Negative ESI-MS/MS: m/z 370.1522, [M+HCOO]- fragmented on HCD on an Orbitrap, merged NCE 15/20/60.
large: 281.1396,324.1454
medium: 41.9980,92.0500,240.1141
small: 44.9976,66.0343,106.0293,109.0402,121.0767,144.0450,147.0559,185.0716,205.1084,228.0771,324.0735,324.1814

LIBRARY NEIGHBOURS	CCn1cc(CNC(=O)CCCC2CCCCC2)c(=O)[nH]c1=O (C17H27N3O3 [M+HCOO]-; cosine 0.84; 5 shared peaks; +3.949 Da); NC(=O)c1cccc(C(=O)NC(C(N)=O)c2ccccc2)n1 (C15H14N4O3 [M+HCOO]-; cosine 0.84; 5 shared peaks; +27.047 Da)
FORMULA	C17H19N5O2
FRAGMENTS	324.1454 C17H18N5O2-; 281.1396 C16H17N4O-; 228.0771 C12H10N3O2-; 109.0402 C5H5N2O-; 92.0500 C6H6N-; 41.9980 CNO-
DIAGNOSTIC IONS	41.9980 = cyanate
SMILES	CC1=C(C(=O)Nc2ccccc2)C(c2cn(C)nc2C)NC(=O)N1
NAME	4-(1,3-dimethyl-1H-pyrazol-4-yl)-6-methyl-2-oxo-N-phenyl-1,2,3,4-tetrahydro-5-pyrimidinecarboxamide
